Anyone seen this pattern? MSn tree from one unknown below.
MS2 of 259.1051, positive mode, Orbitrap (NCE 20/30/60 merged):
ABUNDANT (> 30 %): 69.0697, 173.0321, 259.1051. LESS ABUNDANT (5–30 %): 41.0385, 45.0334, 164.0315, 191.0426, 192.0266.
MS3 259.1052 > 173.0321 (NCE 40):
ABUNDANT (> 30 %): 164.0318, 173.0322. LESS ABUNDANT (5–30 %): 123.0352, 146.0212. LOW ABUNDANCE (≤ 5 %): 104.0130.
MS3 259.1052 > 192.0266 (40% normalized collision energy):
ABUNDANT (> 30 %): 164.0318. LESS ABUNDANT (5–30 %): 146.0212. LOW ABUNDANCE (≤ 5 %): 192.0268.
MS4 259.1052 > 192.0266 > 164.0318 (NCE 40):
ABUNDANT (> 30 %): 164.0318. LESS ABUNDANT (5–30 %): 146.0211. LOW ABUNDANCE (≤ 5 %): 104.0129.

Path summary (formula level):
C12H14F3N2O+ -(C5H10O)-> C7H4F3N2+
Question: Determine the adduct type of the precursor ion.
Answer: [M+H]+
Question: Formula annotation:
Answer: C12H13F3N2O
Question: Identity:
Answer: (S)-4-Isopropyl-2-(4-(trifluoromethyl)pyridin-2-yl)-4,5-dihydrooxazole
Question: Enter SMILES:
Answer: CC(C)C1COC(c2cc(C(F)(F)F)ccn2)=N1
